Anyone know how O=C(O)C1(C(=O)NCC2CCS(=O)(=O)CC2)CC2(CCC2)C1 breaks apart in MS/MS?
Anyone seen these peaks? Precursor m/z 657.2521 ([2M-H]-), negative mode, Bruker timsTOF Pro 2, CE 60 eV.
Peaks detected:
138.0927:7 220.1708:39 284.1327:100
Ion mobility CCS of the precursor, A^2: 254.4
